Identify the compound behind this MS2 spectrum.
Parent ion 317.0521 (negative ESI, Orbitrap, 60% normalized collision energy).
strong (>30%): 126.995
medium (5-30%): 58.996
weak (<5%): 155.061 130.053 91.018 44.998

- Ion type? [M-H]-
- Formula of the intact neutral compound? C16H15ClN2OS
- Suggested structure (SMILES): Clc1ccc(OCCSCc2nc3ccccc3[nH]2)cc1
